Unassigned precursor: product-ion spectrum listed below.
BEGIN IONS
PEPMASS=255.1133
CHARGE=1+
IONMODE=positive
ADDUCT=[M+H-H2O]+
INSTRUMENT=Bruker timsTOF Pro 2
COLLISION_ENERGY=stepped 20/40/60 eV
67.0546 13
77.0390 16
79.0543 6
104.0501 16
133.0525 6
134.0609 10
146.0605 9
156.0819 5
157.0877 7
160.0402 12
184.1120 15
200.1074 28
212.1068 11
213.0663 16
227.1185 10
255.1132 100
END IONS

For [M+H-H2O]+ the neutral molecule weighs 255.1133 + 17.0033 = 272.1166.
Exam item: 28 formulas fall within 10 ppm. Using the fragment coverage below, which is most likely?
C15H16N2O3 +1.8 ppm, 100%
C12H17FN2O4 -2.4 ppm, 85%
C9H17N6O2P +5.6 ppm, 88%
C8H13FN8O2 +7.5 ppm, 85%
m/z 184.1120 unexplained by C9H17N6O2P; explained by C15H16N2O3 as C13H14N+.
Fragments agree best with C15H16N2O3, which has 9 rings plus double bonds and a +1.8 ppm error.
Explaining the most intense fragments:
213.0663 C12H9N2O2+, loss of C3H6
200.1074 C13H14NO+, loss of C2HNO
184.1120 C13H14N+, loss of C2HNO2
104.0501 C7H6N+, loss of C8H9NO2
77.0390 C6H5+, loss of C9H10N2O2; phenyl
Fragmentation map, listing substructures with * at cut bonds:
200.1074 *c1ccc(C)c(NC(=O)C2(*)CCCC2)c1
104.0501 *Nc1cc(*)ccc1C
Conclusion: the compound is Cc1ccc(C(=O)O)cc1NC(=O)C1(C#N)CCCC1, formula C15H16N2O3.
